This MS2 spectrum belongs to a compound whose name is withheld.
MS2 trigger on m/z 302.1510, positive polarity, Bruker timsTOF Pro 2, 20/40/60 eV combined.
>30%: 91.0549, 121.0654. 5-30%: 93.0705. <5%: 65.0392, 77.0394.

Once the [M+H]+ adduct is accounted for, M = 302.1510 - 1.0073 = 301.1437 Da.
Mass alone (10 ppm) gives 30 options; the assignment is C16H19N3O3, error +3.6 ppm, RDBE 9.
How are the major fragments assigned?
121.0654 C8H9O+, loss of C8H11N3O2
93.0705 C7H9+, loss of C9H11N3O3
91.0549 C7H7+, loss of C9H13N3O3; benzyl/tropylium
Taken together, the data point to N-(2-hydroxyethyl)-N-[(2-methoxyphenyl)methyl]-6-methylpyridazine-3-carboxamide (C16H19N3O3; COc1ccccc1CN(CCO)C(=O)c1ccc(C)nn1).
